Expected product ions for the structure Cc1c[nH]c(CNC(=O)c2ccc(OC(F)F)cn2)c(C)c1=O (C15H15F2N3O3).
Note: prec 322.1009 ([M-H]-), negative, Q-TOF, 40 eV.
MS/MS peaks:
productMz 122.061 int 72 ion C7H8NO- / productMz 134.061 int 100 ion C8H8NO- / productMz 147.056 int 13 ion C8H7N2O- / productMz 149.072 int 18 ion C8H9N2O- / productMz 151.088 int 9 ion C8H11N2O-
productMz 152.071 int 8 / productMz 177.067 int 89 ion C9H9N2O2- / productMz 253.086 int 10 ion C14H11N3O2-
